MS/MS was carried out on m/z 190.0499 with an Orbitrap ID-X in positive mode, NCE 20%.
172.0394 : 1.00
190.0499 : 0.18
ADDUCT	[M+H]+
FORMULA	C10H7NO3
SMILES	O=C(O)c1ccc2cccnc2c1O
